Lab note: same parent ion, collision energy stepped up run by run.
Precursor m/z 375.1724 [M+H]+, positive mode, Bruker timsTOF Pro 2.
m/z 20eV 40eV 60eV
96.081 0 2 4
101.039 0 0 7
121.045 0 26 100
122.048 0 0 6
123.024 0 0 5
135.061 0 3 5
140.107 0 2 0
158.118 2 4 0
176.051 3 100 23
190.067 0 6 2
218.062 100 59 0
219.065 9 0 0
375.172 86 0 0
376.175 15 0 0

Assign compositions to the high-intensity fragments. 218.062 C12H9FNO2+; 176.051 C10H7FNO+. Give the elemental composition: C20H23FN2O4. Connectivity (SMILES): O=C(O)CCC1CCCN(C(=O)CCc2ncc(-c3ccc(F)cc3)o2)C1.
